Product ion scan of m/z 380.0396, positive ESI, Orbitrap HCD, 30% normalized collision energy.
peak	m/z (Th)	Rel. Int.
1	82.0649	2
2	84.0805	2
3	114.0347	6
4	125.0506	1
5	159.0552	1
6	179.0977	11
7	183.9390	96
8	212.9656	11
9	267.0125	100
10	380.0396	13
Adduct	[M+H]+
Formula	C16H15BrFN3O2
Fragments	267.0125 C11H12BrN2O+, 212.9656 C7H6BrN2O+, 183.9390 C6H3BrNO+, 179.0977 C10H12FN2+, 114.0347 C5H5FNO+
Groups	amide; pyridine; pyrrolidine; aryl fluoride; aryl bromide
Smiles	Fc1ccc(OCC2CCN(C(=O)c3cncc(Br)c3)C2)nc1
